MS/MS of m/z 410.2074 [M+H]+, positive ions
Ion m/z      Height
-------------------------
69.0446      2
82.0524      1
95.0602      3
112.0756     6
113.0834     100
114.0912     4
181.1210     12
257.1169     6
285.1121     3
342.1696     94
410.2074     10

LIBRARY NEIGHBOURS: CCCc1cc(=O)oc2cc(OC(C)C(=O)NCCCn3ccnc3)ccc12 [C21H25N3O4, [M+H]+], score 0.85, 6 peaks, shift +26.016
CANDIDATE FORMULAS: C23H27N3O4 (-0.1 ppm), C16H32F4NO4P (-0.9 ppm), C15H32Cl2F3N5 (+3.5 ppm), C26H26F3N (-3.9 ppm), C11H30F3N9S2 (-4.0 ppm); 46 CHNOPSFCl formulas within 5 ppm
FORMULA: C23H27N3O4
PRECURSOR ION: C23H28N3O4+
RDBE: 12
SMILES: Cc1c(OC(C)C(=O)NCCCn2ccnc2)ccc2c3c(c(=O)oc12)CCCC3
INSTRUMENT: Orbitrap ID-X
COLLISION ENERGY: NCE 30
